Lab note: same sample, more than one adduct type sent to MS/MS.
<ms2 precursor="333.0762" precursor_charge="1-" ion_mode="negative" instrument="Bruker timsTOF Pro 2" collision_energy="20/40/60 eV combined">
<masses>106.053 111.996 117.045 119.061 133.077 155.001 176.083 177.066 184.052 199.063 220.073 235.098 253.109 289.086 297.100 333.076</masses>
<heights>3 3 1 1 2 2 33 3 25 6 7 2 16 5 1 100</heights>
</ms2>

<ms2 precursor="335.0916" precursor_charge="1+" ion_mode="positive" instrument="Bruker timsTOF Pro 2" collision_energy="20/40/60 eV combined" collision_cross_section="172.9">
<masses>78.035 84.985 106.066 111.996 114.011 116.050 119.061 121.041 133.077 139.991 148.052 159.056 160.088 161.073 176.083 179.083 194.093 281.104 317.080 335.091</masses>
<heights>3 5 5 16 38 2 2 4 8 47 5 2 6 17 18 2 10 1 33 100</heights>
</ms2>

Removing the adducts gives 334.0835 from 333.0762 as [M-H]-; 334.0843 from 335.0916 as [M+H]+.
Question: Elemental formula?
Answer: C15H15ClN4O3
Question: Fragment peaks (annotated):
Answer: from the [M-H]- precursor, 253.109 C14H13N4O-; 220.073 C10H10N3O3-; 199.063 C10H7N4O-; 184.052 C10H6N3O-; 176.083 C9H10N3O-
Question: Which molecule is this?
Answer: 5-[1-(3-chloropyridine-4-carbonyl)piperidin-2-yl]-1H-pyrazole-4-carboxylic acid
Question: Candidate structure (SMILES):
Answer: O=C(O)c1cn[nH]c1C1CCCCN1C(=O)c1ccncc1Cl
